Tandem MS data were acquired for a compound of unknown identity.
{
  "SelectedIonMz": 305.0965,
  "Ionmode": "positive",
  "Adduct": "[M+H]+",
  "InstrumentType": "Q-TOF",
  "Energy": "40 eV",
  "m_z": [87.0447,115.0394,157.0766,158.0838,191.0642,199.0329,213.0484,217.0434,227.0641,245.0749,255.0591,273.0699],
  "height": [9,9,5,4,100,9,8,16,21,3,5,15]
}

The [M+H]+ assignment implies a neutral mass of 305.0965 - 1.0073 = 304.0892 Da.
Mass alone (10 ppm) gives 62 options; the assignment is C15H16N2O3S, error +3.5 ppm, RDBE 9.
Peak-by-peak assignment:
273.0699 C14H13N2O2S+, loss of methanol (CH4O)
227.0641 C13H11N2S+, loss of C2H6O3
217.0434 C11H9N2OS+, loss of C4H8O2
199.0329 C11H7N2S+, loss of C4H10O3
191.0642 C10H11N2S+, loss of C5H6O3
115.0394 C5H7O3+, loss of C10H10N2S
87.0447 C4H7O2+, loss of C11H10N2OS
The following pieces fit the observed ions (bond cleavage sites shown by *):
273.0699 *C(=O)CCC(=O)Nc1cccnc1-c1csc(C)c1
217.0434 *C(=O)Nc1cccnc1-c1csc(C)c1
191.0642 *Nc1cccnc1-c1csc(C)c1
115.0394 *C(=O)CCC(=O)OC
Candidate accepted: COC(=O)CCC(=O)Nc1cccnc1-c1csc(C)c1, C15H16N2O3S.
